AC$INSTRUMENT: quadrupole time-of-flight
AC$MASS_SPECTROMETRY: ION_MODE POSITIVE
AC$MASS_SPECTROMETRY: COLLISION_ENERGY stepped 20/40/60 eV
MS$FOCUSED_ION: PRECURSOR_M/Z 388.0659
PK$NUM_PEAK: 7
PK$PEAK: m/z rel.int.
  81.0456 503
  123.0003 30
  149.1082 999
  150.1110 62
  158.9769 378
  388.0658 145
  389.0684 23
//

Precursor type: [M+H]+
Best-fit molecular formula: C16H19Cl2N3O2S
Structure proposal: O=S(=O)(Cc1c(Cl)cccc1Cl)NCc1ccn(C2CCCC2)n1
